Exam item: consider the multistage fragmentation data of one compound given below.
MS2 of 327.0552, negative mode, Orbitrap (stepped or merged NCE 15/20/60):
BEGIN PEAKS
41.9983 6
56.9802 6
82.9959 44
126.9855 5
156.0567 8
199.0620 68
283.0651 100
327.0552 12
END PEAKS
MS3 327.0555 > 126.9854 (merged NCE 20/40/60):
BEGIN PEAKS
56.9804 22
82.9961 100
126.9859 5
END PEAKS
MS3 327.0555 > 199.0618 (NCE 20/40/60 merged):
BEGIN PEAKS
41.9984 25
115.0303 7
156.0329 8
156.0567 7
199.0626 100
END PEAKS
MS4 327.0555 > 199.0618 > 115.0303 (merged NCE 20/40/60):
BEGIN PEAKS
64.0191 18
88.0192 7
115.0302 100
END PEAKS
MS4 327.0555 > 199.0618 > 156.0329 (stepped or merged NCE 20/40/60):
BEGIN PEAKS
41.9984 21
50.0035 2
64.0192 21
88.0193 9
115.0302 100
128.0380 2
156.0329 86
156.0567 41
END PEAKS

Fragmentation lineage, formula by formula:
C15H11N4O3S- -(C10H8N4O)-> C5H3O2S-
C15H11N4O3S- -(C5H4O2S)-> C10H7N4O- -(CH3N2)-> C9H4N2O-
{"adduct": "[M-H]-", "formula": "C15H12N4O3S", "smiles": "Cc1nc(-c2cccc(NC(=O)c3ccc(C(=O)O)s3)c2)n[nH]1"}
